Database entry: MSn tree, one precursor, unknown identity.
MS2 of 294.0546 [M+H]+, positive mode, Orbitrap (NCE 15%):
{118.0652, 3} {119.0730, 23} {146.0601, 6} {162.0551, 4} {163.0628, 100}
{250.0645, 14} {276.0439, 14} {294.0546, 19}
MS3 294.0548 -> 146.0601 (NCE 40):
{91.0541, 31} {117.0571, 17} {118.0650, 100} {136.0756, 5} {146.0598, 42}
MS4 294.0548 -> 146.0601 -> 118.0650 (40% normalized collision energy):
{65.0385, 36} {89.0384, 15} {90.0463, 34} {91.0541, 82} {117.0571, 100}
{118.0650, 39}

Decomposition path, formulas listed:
C12H12N3O4S+ -(C3H4N2O3S)-> C9H8NO+ -(CO)-> C8H8N+
Question: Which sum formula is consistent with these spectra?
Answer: C12H11N3O4S
Question: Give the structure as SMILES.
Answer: O=C(O)c1ccc2c(c1)CCN2S(=O)(=O)c1cnc[nH]1
